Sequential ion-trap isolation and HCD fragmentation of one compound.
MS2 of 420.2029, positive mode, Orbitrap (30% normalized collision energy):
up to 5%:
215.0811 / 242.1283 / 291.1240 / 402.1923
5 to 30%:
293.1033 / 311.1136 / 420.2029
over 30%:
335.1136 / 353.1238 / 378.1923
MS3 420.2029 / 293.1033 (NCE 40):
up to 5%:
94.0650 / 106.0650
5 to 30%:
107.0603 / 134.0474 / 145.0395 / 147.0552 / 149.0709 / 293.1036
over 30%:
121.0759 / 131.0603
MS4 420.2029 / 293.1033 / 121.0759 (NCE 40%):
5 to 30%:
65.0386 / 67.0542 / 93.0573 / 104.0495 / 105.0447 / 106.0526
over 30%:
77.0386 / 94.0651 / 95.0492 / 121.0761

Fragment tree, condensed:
C23H26N5O3+, minus C7H13NO gives C16H13N4O2+, minus C9H4N2O2 gives C7H9N2+
ADDUCT: [M+H]+
FORMULA: C23H25N5O3
SMILES: CC(=O)Nc1ccc(NC(=O)Cn2nc(C(=O)N3CCCCC3)c3ccccc32)cc1
NAME: N-(4-ACETAMIDOPHENYL)-2-[3-(PIPERIDINE-1-CARBONYL)-1H-INDAZOL-1-YL]ACETAMIDE
